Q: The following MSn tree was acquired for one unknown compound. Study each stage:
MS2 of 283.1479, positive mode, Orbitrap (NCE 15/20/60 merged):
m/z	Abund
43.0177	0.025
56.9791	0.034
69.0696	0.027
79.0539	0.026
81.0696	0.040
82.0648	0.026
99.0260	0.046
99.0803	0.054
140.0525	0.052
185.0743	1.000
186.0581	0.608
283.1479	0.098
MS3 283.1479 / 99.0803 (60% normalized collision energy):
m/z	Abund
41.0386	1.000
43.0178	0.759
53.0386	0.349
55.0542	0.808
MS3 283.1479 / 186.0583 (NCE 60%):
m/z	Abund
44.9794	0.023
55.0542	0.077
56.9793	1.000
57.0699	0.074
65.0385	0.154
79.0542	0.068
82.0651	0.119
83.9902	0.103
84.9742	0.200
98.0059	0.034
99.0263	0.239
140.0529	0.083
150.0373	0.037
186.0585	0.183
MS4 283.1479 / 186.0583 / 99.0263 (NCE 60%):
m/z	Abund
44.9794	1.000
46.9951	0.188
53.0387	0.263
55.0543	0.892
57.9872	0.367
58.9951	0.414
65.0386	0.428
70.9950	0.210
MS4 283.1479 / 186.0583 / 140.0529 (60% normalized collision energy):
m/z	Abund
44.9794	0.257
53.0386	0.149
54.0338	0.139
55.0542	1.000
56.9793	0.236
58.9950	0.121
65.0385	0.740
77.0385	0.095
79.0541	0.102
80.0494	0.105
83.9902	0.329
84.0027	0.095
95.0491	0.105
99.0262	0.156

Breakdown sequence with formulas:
C14H23N2O2S+, minus C8H12N2OS gives C6H11O+
ADDUCT: [M+H]+
FORMULA: C14H22N2O2S
SMILES: CC(C)Cc1nc(C(=O)NC2(C)CCOCC2)cs1
